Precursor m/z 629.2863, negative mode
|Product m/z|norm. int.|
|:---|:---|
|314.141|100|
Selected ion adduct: [2M-H]-. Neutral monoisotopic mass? 315.1471. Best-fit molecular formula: C18H21NO4. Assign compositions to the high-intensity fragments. 314.141 C18H20NO4-. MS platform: Bruker timsTOF Pro 2. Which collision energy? 20 eV. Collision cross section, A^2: 270.8.
